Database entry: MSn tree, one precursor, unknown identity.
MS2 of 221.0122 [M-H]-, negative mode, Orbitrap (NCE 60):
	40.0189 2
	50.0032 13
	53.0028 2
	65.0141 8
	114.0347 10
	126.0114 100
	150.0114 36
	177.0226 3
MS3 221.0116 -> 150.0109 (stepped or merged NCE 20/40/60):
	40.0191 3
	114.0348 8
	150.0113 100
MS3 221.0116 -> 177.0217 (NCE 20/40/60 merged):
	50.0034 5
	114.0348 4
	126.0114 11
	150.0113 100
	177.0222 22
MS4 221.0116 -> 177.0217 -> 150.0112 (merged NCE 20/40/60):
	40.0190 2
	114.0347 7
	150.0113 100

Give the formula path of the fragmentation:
C10H6ClN2O2- -(CO2)-> C9H6ClN2- -(CHN)-> C8H5ClN-
{"formula": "C10H7ClN2O2", "smiles": "c1c(C(=O)O)cnn1-c1ccc(Cl)cc1"}
